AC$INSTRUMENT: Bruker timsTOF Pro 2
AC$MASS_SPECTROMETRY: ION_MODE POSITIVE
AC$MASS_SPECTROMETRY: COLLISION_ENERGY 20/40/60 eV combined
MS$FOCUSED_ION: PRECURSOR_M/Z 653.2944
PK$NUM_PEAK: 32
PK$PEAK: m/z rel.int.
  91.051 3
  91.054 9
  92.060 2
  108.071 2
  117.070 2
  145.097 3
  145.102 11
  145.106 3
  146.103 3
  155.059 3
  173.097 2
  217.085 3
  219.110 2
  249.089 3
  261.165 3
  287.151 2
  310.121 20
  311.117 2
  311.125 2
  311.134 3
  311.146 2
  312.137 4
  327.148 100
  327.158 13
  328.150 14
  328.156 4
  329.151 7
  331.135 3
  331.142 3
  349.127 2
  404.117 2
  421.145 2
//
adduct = [2M+H]+
formula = C19H19FN2O2
precursor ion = C38H39F2N4O4+
fragments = 91.054 C7H7+
smiles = c1(F)ccc(NC(=O)C2(Cc3ccccc3)CCC2)cc1C(N)=O
